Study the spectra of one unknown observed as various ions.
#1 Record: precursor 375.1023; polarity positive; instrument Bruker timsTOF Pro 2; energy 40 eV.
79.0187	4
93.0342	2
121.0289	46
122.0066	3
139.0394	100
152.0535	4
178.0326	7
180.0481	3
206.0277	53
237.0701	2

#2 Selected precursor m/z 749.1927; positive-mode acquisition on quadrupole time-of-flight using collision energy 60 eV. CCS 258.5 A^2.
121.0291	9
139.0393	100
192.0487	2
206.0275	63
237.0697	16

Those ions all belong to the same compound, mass 374.0950 from 375.1023 as [M+H]+; 374.0927 from 749.1927 as [2M+H]+.
What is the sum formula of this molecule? C18H18N2O5S
Assigned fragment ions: from the [M+H]+ precursor, 206.0277 C10H8NO2S+; 178.0326 C9H8NOS+; 139.0394 C7H7O3+; 121.0289 C7H5O2+; 79.0187 C5H3O+
What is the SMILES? Cc1oc(CN(C)C(=O)c2ccc3c(c2)NC(=O)C(C)S3)cc1C(=O)O
